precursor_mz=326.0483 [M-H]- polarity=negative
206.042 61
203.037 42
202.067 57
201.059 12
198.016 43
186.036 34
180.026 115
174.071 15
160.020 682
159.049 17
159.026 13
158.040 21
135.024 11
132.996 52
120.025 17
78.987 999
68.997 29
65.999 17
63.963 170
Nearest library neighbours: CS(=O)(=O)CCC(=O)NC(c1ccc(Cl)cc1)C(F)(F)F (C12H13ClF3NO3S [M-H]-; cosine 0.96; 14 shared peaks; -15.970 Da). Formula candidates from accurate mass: C12H13F4NO3S (+1.1 ppm), C8H17Cl2F2N3O4 (-2.6 ppm), C7H14ClF4N5OS (+3.7 ppm), C8H13F4NO8 (-6.6 ppm), C12H8F3N5O3 (-7.2 ppm); 78 CHNOPSFCl formulas within 10 ppm. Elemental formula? C12H13F4NO3S. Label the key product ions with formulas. 206.042 C11H6F2NO-; 180.026 C9H4F2NO-; 132.996 C4H5O3S-; 78.987 CH3O2S-; 63.963 O2S-. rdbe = 5. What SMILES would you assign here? C(F)(F)(F)C(NC(=O)CCS(C)(=O)=O)c1ccc(F)cc1. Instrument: Bruker timsTOF Pro 2. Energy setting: 40 eV. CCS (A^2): 163.4.
